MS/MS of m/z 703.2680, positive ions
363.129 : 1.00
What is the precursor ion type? [2M+Na]+
Give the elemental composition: C17H19F3N2O2
Instrument: Bruker timsTOF Pro 2
Collision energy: 20 eV
CCS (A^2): 248.8
